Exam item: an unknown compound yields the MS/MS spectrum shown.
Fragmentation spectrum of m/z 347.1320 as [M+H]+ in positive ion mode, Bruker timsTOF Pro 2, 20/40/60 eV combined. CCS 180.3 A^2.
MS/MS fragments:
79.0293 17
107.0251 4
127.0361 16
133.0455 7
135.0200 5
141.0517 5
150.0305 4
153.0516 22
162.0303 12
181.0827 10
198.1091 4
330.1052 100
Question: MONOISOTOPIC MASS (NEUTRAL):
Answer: 346.1241
Question: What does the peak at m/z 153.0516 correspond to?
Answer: C9H7F2+
Question: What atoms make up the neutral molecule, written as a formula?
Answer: C17H16F2N4O2
Question: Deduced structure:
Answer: NC(=O)c1nccnc1C(=O)N1CCC(c2ccc(F)c(F)c2)CC1
